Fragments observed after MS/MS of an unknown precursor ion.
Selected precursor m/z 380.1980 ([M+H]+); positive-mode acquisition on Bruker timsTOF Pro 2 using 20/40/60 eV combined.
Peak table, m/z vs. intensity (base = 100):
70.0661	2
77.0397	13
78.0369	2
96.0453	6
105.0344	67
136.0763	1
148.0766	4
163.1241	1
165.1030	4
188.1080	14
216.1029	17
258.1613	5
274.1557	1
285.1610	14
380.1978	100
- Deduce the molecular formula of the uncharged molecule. C22H25N3O3
- Proposed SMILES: c1ccc(OC2CCN(C(=O)C3CCN(C(=O)c4ccccc4)CC3)C2)nc1
